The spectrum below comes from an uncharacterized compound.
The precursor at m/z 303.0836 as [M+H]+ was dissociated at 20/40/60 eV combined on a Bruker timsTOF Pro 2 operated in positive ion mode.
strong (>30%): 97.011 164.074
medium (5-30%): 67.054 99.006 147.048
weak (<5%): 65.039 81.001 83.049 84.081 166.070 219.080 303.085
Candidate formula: C12H18N2O3S2
Connectivity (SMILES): CS(=O)(=O)CC1(CNC(=O)NCc2cccs2)CC1
